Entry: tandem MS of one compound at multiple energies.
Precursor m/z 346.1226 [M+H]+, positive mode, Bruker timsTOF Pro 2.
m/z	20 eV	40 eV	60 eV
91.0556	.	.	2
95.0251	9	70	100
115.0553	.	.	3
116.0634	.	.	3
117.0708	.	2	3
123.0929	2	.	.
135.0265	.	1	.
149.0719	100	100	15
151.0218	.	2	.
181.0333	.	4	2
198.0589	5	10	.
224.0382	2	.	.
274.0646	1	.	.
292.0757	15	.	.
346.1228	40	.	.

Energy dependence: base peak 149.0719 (C8H9N2O+) at low CE -> 95.0251 (C4H3N2O+) at high CE.
Fragments: 292.0757 C13H14N3O3S+; 198.0589 C9H12NO2S+; 149.0719 C8H9N2O+; 95.0251 C4H3N2O+
Formula: C17H19N3O3S
Smiles: O=C(NCC1CS(=O)(=O)c2ccccc21)c1cnn(C2CCC2)c1
Name: 1-cyclobutyl-N-[(1,1-dioxo-2,3-dihydro-1lambda6-benzothiophen-3-yl)methyl]-1H-pyrazole-4-carboxamide
